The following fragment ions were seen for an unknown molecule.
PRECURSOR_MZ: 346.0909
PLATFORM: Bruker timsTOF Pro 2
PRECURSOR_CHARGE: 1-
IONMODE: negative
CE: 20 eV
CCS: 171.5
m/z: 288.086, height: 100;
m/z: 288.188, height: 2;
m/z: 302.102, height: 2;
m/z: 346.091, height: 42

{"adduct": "[M-H]-", "formula": "C15H16F3NO5", "groups": "carboxylic acid, amide, benzene ring, morpholine, trifluoromethyl", "smiles": "CC1CN(C(=O)c2cccc(OCC(=O)O)c2)CC(C(F)(F)F)O1"}
